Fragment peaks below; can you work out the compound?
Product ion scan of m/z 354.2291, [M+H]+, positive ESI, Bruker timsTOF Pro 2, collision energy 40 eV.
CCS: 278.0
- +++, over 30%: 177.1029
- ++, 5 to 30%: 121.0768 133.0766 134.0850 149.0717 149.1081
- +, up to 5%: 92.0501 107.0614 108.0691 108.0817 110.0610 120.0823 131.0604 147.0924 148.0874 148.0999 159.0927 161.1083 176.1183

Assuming [M+H]+, what neutral mass results? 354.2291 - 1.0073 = 353.2218 Da.
10 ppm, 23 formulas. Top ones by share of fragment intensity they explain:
C20H27N5O +0.7 ppm, 100%
C17H28FN5O2 -2.5 ppm, 100%
C18H32N3O2P -3.9 ppm, 100%
C17H31N5OS -8.8 ppm, 100%
Fragment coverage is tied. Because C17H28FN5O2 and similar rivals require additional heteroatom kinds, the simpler C20H27N5O is chosen (+0.7 ppm; RDBE 10).
Which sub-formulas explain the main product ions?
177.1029 C10H13N2O+, loss of C10H15N3
159.0927 C10H11N2+, loss of C10H17N3O
149.1081 C9H13N2+, loss of C11H15N3O
149.0717 C8H9N2O+, loss of C12H19N3
147.0924 C9H11N2+, loss of C11H17N3O
134.0850 C8H10N2+, loss of C12H18N3O
133.0766 C8H9N2+, loss of C12H19N3O
121.0768 C7H9N2+, loss of C13H19N3O
107.0614 C6H7N2+, loss of C14H21N3O
Structural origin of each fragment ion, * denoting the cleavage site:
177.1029 *Cc1cccnc1N1CCOCC1
159.0927 *C1CCN(c2ccncc2)CC1
149.1081 *CCN(CC*)c1ccncc1
147.0924 *CCN(CC*)c1ccncc1
Best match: c1cnc(N2CCOCC2)c(CNC2CCN(c3ccncc3)CC2)c1 [C20H27N5O]
